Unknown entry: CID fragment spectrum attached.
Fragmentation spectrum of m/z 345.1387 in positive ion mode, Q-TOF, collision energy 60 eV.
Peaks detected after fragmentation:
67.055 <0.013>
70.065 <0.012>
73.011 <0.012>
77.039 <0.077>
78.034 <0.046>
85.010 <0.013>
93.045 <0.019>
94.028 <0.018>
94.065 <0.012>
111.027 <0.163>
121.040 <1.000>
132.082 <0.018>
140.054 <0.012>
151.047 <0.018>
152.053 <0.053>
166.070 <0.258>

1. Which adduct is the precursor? [M+H]+
2. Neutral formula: C17H20N4O2S
3. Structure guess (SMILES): CCc1nc2c(s1)C(N(C)C(=O)C(=O)Nc1cccnc1)CCC2
